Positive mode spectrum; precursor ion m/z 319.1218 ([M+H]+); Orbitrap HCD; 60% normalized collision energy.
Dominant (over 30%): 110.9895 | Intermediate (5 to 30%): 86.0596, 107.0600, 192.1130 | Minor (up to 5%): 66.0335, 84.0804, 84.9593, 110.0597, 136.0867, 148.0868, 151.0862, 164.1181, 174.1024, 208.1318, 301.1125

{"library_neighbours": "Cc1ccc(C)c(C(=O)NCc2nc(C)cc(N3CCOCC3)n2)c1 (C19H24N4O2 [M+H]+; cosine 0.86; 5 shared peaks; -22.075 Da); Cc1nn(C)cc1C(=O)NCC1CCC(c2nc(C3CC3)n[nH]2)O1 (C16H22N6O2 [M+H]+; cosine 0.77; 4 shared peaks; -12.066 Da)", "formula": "C15H18N4O2S", "fragments": "192.1130 C10H14N3O+; 110.9895 C5H3OS+; 107.0600 C6H7N2+; 86.0596 C4H8NO+; 66.0335 C4H4N+", "groups": "amide, morpholine, thiophene, pyrimidine", "smiles": "Cc1cc(N2CCOCC2)nc(CNC(=O)c2cccs2)n1"}
